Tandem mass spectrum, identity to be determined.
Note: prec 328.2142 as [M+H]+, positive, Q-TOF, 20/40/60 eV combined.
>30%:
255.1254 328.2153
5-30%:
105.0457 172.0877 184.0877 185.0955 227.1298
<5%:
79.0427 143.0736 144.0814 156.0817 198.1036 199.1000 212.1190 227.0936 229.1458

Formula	C18H25N5O
Name	N-methyl-N-(propan-2-yl)-4-[5-(pyridin-4-yl)-1H-pyrazol-3-yl]piperidine-1-carboxamide
Smiles	CC(C)N(C)C(=O)N1CCC(c2cc(-c3ccncc3)[nH]n2)CC1
